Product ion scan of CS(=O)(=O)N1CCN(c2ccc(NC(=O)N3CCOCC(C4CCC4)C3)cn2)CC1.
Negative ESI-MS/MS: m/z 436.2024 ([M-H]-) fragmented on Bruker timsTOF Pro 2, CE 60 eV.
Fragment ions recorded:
69.0352 100
77.9785 43
78.9864 156
93.9971 23
96.0824 999
97.0665 90
104.9893 69
120.0122 756
120.0558 25
122.0280 46
133.0402 49
134.0356 66
160.0516 601
177.1142 26
203.0941 121
255.0916 49
CCS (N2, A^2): 217.2
